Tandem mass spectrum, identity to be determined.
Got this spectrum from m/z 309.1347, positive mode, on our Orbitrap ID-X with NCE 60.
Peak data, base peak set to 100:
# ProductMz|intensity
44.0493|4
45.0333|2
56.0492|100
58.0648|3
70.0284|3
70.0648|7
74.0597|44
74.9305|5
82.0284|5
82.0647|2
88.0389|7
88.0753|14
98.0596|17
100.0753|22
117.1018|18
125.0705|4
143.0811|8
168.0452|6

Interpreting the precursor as [M+H]+ gives M = 309.1347 - 1.0073, i.e. 308.1274 Da.
18 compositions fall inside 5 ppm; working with C14H17FN4O3 (-3.4 ppm; RDBE 8).
Annotated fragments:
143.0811 C6H11N2O2+, loss of C8H7FN2O
117.1018 C5H13N2O+, loss of C9H5FN2O2
100.0753 C5H10NO+, loss of C9H8FN3O2; methylene-morpholinium
98.0596 C5H8NO+, loss of C9H10FN3O2
88.0753 C4H10NO+, loss of C10H8FN3O2
74.0597 C3H8NO+, loss of C11H10FN3O2
56.0492 C3H6N+, loss of C11H12FN3O3
Matched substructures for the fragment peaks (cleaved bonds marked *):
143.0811 *C(=O)N1CCOC(CN)C1
117.1018 *N1CCOC(CN)C1
98.0596 *CC1CN(*)CCO1
56.0492 *CC(*)CN
Conclusion: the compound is c1cc2onc(CNC(=O)N3CCOC(CN)C3)c2cc1F, formula C14H17FN4O3.
